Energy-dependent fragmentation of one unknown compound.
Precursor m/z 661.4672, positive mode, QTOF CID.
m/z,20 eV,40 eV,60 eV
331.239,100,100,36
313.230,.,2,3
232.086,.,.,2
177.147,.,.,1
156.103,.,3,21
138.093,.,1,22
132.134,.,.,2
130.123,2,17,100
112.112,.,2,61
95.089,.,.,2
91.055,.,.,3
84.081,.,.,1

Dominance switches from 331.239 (C20H31N2O2+) to 130.123 (C7H16NO+) across the collision energy range.
Question: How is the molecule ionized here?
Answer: [2M+H]+
Question: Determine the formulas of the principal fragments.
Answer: 331.239 C20H31N2O2+, 156.103 C8H14NO2+, 138.093 C8H12NO+, 130.123 C7H16NO+, 112.112 C7H14N+
Question: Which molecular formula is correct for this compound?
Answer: C20H30N2O2
Question: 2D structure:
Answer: CC1(C)CN(C(=O)NC2CCCC(c3ccccc3)C2)CCC1O
Question: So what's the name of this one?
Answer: 4-hydroxy-3,3-dimethyl-N-(3-phenylcyclohexyl)piperidine-1-carboxamide
